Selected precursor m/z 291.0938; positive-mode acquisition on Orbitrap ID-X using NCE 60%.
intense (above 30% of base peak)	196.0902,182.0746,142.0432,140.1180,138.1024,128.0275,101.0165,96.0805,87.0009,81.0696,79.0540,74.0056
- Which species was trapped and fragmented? [M+H]+
- Chemical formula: C10H18N4O2S2
- Structure, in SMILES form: Cc1nsc(N2CCCCC2CNS(C)(=O)=O)n1
